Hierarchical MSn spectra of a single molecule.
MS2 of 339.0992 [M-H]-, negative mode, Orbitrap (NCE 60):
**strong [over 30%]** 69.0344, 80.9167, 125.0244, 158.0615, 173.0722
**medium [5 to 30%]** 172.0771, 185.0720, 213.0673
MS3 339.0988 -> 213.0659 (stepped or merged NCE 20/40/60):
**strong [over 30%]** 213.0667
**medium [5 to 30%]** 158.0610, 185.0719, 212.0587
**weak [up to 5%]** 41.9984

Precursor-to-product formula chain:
C18H15N2O5- -(C6H6O3)-> C12H9N2O2-
1. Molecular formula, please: C18H16N2O5
2. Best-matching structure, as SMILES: Cc1cc(=O)c(OCC(=O)Nc2ccc3c(C)cc(=O)[nH]c3c2)co1
